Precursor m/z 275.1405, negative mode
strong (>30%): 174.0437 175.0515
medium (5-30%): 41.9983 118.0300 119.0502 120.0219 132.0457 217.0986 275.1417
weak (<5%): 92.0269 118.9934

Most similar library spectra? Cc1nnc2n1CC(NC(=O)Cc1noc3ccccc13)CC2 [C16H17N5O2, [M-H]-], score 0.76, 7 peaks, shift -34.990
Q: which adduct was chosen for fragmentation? [M-H]-
Suggest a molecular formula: C15H20N2O3
Key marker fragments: 41.9983 = cyanate
Structure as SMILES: CC(C)(O)C(C)(C)NC(=O)Cc1noc2ccccc12
Instrument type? Orbitrap ID-X
Energy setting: NCE 45%
